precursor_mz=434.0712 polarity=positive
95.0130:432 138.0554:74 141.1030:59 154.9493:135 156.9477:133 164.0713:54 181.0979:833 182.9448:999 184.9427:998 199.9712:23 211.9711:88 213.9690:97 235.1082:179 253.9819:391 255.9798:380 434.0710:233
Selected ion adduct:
[M+H]+
Neutral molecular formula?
C19H20BrN3O4
SMILES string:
c1cc(C(=O)N2CCN(C(=O)CCNC(=O)c3ccc(Br)cc3)CC2)co1
Instrument:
Bruker timsTOF Pro 2
Which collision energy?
20/40/60 eV combined
CCS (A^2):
194.5
